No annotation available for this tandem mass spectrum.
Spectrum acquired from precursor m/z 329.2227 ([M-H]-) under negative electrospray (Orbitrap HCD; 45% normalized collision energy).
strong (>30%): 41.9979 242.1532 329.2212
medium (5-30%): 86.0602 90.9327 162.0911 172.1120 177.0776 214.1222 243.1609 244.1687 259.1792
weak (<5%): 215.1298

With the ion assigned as [M-H]-, the free molecule has mass 329.2227 + 1.0073 = 330.2300.
We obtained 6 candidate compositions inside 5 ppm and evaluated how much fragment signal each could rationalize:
C15H31ClN6 +0.3 ppm, 61%
C20H30N2O2 -2.3 ppm, 94%
C13H27FN8O +2.4 ppm, 90%
The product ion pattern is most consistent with C20H30N2O2 (mass error -2.3 ppm, RDBE 7).
Key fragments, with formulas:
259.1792 C16H23N2O-, loss of C4H6O
244.1687 C16H22NO-, loss of C4H7NO
243.1609 C16H21NO-, loss of C4H8NO
242.1532 C16H20NO-, loss of C4H9NO
214.1222 C14H16NO-, loss of C6H13NO
172.1120 C12H14N-, loss of C8H15NO2
162.0911 C10H12NO-, loss of C10H17NO
86.0602 C4H8NO-, loss of C16H21NO
41.9979 CNO-, loss of C19H29NO; cyanate
Here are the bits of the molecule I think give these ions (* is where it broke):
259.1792 *Nc1ccc(C2(C(=O)NC(C)C)CCCCC2)cc1
172.1120 *Nc1ccc(C2(*)CCCCC2)cc1
162.0911 *c1ccc(NC(=O)C(C)C)cc1
The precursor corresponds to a C20H30N2O2 species with structure CC(C)NC(=O)C1(c2ccc(NC(=O)C(C)C)cc2)CCCCC1.
